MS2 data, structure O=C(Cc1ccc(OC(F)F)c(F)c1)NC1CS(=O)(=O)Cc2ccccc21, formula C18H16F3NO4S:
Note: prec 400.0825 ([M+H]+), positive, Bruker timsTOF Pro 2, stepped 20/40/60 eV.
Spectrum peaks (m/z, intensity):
91.0553;6.6
115.0551;20.2
117.0707;81.0
125.0408;53.0
152.0506;2.3 = C8H7FNO+
175.0370;37.5 = C8H6F3O+
181.0323;11.8 = C9H9O2S+
198.0588;7.3 = C9H12NO2S+
220.0586;100.0
400.0807;2.1 = C18H17F3NO4S+
CCS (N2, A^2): 188.5
